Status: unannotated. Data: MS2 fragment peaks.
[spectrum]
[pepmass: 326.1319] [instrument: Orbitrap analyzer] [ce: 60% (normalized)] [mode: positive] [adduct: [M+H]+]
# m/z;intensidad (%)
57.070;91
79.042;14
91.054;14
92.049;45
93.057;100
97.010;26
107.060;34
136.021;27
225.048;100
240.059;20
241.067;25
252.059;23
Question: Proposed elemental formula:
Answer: C18H19N3OS
Question: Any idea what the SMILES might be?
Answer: CC(C)(C)C(=O)N(Cc1ccccn1)c1nc2ccccc2s1
